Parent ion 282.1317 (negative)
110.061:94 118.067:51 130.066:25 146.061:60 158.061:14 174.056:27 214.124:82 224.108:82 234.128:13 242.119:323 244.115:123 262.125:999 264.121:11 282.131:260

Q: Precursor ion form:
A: [M-H]-
Q: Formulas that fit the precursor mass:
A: C12H20F3NO3 (-1.9 ppm), C15H19F2NO2 (+2.1 ppm), C10H20ClF2N5 (+5.1 ppm), C8H22N5O4P (-6.9 ppm); 17 CHNOPSFCl formulas within 10 ppm
Q: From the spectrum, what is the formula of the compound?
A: C15H19F2NO2
Q: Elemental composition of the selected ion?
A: C15H18F2NO2-
Q: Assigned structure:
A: CC(C)(CC(F)F)C(=O)NC1c2ccccc2CC1O
Q: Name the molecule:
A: 4,4-difluoro-N-[(1S,2R)-2-hydroxy-2,3-dihydro-1H-inden-1-yl]-2,2-dimethylbutanamide
Q: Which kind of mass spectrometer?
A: Bruker timsTOF Pro 2
Q: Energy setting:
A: 20 eV
Q: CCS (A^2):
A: 162.2
